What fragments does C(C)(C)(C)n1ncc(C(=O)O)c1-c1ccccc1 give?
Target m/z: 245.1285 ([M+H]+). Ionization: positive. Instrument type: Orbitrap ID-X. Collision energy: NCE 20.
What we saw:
- dominant (above 30% of base peak): 171.055 [C10H7N2O+] 189.066 [C10H9N2O2+]
- intermediate (5-30%): 57.070 [C4H9+]
